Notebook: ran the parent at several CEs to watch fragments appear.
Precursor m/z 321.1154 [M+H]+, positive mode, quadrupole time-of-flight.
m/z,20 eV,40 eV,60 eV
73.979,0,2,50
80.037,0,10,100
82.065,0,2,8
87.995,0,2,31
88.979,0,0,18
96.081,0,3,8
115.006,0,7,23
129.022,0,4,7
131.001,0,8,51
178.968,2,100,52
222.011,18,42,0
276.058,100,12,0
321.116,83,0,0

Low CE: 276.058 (C10H15ClN3O2S+) most intense. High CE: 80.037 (C4H4N2+) most intense.
Key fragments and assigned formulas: 276.058 C10H15ClN3O2S+, 222.011 C6H9ClN3O2S+, 178.968 C4H4ClN2O2S+, 115.006 C4H4ClN2+, 80.037 C4H4N2+. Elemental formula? C12H21ClN4O2S. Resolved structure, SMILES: CN(C)C1CCCN(S(=O)(=O)c2c(Cl)cnn2C)CC1.
